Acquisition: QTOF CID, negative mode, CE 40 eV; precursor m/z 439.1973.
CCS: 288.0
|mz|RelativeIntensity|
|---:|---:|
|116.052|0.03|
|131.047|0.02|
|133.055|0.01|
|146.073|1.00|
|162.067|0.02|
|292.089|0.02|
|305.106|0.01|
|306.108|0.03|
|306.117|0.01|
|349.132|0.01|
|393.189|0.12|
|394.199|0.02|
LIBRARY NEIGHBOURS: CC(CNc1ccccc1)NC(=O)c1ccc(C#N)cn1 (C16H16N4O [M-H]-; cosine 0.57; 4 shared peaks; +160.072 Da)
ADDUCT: [M+HCOO]-
FORMULA: C22H26N4O3
PRECURSOR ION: C23H27N4O5-
FRAGMENTS: 393.189 C22H25N4O3-, 146.073 C8H8N3-
GROUPS: amide; benzene ring; pyrazole; pyrimidine
SMILES: Cc1cc2ncc(C(=O)NC(c3ccc4c(c3)OCCCO4)C(C)C)c(C)n2n1
